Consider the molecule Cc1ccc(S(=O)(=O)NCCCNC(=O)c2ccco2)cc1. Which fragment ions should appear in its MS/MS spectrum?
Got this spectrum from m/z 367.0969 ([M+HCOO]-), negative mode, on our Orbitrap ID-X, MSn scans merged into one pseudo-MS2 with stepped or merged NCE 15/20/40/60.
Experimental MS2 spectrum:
41.998 20 CNO-
61.971 2 NOS-
63.962 3 O2S-
67.019 6 C4H3O-
78.973 3 HNO2S-
79.981 2 H2NO2S-
106.066 14 C7H8N-
155.017 8 C7H7O2S-
170.028 40 C7H8NO2S-
196.043 9 C9H10NO2S-
253.065 9 C11H13N2O3S-
321.091 100 C15H17N2O4S-
